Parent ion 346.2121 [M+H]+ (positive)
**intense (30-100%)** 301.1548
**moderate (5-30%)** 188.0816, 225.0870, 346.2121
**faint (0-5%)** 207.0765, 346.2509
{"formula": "C19H27N3O3", "rdbe": "8", "smiles": "CN(C)C(=O)Cn1cccc(C(=O)N2CCCC(C3CCC3)C2)c1=O", "instrument": "Orbitrap ID-X", "collision_energy": "NCE 20%"}
